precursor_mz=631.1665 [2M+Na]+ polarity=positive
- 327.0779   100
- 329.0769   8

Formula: C15H16N2O3S
Instrument: Bruker timsTOF Pro 2
Collision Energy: stepped 20/40/60 eV
Ccs: 242.0
